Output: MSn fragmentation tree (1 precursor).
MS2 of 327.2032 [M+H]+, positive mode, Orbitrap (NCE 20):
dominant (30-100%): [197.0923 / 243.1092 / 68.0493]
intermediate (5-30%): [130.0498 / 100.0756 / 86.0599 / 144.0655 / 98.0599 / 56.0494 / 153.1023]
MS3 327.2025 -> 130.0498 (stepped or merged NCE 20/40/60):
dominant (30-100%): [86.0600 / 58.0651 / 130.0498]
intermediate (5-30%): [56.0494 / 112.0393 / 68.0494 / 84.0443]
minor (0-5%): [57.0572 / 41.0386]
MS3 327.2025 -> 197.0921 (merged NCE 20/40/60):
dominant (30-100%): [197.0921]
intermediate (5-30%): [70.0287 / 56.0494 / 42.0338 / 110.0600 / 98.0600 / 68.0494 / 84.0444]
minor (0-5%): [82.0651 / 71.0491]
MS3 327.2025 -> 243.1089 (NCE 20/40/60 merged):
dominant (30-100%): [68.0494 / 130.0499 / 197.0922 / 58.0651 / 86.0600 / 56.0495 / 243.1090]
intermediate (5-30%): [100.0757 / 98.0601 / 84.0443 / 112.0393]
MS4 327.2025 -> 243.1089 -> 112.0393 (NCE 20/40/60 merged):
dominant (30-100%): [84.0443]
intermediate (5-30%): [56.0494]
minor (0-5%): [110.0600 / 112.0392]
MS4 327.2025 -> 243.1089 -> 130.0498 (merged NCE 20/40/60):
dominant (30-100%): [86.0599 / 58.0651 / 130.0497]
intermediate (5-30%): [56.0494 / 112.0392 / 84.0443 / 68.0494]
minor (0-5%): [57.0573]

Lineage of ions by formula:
C15H27N4O4+ -(C10H19N3O)-> C5H8NO3+
C15H27N4O4+ -(C6H12)-> C9H15N4O4+ -(C4H9N3O2)-> C5H6NO2+
C15H27N4O4+ -(C6H12)-> C9H15N4O4+ -(C4H7N3O)-> C5H8NO3+
- Which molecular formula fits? C15H26N4O4
- Molecular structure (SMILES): CC(C)CC(C)OC(=O)N1CCOC(Cn2cc(CO)nn2)C1
